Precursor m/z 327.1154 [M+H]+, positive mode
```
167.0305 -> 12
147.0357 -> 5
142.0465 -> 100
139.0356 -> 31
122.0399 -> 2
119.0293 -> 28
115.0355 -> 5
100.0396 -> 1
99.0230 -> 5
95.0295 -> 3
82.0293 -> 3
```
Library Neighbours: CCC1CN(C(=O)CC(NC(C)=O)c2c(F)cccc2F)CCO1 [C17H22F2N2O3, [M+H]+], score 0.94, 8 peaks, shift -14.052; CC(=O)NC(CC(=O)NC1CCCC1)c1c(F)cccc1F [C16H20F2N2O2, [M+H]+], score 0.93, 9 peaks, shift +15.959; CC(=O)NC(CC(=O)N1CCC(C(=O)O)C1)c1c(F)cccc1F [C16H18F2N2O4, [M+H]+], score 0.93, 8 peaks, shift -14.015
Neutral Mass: 326.1078
Formula: C15H16F2N2O4
Smiles: CC(=O)NC(CC(=O)NC1(C(=O)O)CC1)c1c(F)cccc1F
Instrument: Bruker timsTOF Pro 2
Collision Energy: 60 eV
Ccs: 172.6
